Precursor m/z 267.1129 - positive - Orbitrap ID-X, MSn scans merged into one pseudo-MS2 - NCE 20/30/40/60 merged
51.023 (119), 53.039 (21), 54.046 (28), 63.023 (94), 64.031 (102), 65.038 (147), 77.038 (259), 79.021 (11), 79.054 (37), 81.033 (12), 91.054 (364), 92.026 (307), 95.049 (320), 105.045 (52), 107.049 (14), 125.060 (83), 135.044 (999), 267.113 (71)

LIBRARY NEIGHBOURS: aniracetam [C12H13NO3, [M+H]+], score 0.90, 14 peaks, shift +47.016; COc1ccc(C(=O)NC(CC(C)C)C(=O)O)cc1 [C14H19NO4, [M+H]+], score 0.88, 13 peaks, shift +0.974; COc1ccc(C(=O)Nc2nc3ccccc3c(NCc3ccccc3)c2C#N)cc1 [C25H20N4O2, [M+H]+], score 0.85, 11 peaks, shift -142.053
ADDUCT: [M+H]+
FORMULA: C16H14N2O2
DIAGNOSTIC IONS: 91.054 = benzyl/tropylium; 77.038 = phenyl
GROUPS: methoxy; benzene ring
SMILES: COc1ccc(-c2nc(Cc3ccccc3)no2)cc1
